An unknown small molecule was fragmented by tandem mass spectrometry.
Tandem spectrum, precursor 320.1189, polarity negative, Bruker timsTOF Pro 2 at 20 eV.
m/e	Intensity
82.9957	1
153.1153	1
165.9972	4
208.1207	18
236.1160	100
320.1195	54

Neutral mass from [M-H]-: 320.1189 + 1.0073 = 321.1262 Da.
Accurate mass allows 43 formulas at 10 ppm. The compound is C14H19N5O2S (+0.7 ppm, 8 rings plus double bonds).
Explaining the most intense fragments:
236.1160 C10H14N5O2-, loss of C4H4S
208.1207 C9H14N5O-, loss of C5H4OS
165.9972 C7H4NO2S-, loss of C7H14N4
The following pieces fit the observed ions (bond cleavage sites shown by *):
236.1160 *C(=O)NCC(=O)Nc1ccn(CCN(C)C)n1
208.1207 *NCC(=O)Nc1ccn(CCN(C)C)n1
165.9972 *C(=O)CNC(=O)c1cccs1
Candidate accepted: CN(C)CCn1ccc(NC(=O)CNC(=O)c2cccs2)n1, C14H19N5O2S.
Be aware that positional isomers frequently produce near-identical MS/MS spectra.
